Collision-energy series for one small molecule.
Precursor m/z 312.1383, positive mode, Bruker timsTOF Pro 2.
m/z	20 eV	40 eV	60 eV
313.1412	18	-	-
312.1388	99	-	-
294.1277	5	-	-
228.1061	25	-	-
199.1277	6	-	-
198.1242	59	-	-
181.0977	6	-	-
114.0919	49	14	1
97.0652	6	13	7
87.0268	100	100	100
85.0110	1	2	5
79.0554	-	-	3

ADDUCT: [M+H]+
FORMULA: C14H21N3O3S
SMILES: Cc1noc(C(NC(=O)C2CCCS2)C2CCOCC2)n1
NAME: N-[(3-methyl-1,2,4-oxadiazol-5-yl)(oxan-4-yl)methyl]thiolane-2-carboxamide
